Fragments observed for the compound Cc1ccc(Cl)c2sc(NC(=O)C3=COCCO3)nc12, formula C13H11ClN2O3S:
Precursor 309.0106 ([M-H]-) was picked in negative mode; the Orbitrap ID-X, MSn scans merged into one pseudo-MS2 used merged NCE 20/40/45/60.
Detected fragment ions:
309.009 272 C13H10ClN2O3S-
280.979 83 C11H6ClN2O3S-
252.984 240 C10H6ClN2O2S-
224.989 207 C9H6ClN2OS-
196.994 999 C8H6ClN2S-
181.983 221 C8H5ClNS-
161.018 114 C8H5N2S-
57.976 23
